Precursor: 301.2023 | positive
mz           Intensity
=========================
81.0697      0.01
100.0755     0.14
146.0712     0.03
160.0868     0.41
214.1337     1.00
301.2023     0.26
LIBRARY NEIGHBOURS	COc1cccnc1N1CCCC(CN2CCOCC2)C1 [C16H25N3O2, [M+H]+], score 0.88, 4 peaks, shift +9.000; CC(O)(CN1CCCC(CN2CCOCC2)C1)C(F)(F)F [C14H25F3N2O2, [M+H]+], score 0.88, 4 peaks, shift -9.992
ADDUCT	[M+H]+
FORMULA	C17H24N4O
FRAGMENTS	214.1337 C13H16N3+, 160.0868 C9H10N3+, 100.0755 C5H10NO+
DIAGNOSTIC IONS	100.0755 = methylene-morpholinium
SMILES	Cc1nc(N2CCCC(CN3CCOCC3)C2)ccc1C#N
INSTRUMENT	Orbitrap ID-X
COLLISION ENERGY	30% (normalized)
